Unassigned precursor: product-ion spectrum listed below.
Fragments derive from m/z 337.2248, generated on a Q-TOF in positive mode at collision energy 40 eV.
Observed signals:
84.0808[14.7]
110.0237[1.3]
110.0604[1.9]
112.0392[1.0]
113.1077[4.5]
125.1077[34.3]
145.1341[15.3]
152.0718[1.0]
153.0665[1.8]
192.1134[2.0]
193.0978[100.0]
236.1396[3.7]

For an [M+H]+ ion, the uncharged species has mass 337.2248 - 1.0073 = 336.2175 Da.
Accurate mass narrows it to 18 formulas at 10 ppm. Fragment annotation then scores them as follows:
C10H28N10OS +2.1 ppm, 98%
C17H28N4O3 +4.1 ppm, 100%
C12H29ClN8O +6.7 ppm, 98%
Most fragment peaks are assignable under C17H28N4O3, so it is kept (+4.1 ppm, RDBE 6).
Assigned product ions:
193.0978 C10H13N2O2+, loss of C7H16N2O
145.1341 C7H17N2O+, loss of C10H12N2O2
125.1077 C7H13N2+, loss of C10H16N2O3
113.1077 C6H13N2+, loss of C11H16N2O3
84.0808 C5H10N+, loss of C12H19N3O3
Annotated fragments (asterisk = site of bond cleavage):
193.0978 *C(=O)c1c(C)nc(C(C)(C)C)[nH]c1=O
145.1341 *N1CCN(CCOC)CC1
113.1077 *CCN1CCN(*)CC1
Assigned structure COCCN1CCN(C(=O)c2c(C)nc(C(C)(C)C)[nH]c2=O)CC1; molecular formula C17H28N4O3.
